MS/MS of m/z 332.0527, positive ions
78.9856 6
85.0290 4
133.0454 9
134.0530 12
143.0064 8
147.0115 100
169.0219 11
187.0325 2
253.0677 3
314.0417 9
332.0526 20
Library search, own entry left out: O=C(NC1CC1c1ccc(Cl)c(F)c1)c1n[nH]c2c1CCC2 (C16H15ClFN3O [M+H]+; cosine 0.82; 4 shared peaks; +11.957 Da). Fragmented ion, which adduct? [M+H]+. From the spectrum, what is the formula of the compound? C14H15ClFNO3S. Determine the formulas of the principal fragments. 169.0219 C9H7ClF+; 147.0115 C5H7O3S+; 134.0530 C9H7F+. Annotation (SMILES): O=C(NC1CC1c1c(F)cccc1Cl)C1(S(C)(=O)=O)CC1. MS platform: Bruker timsTOF Pro 2. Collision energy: 20/40/60 eV combined. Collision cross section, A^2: 171.3.
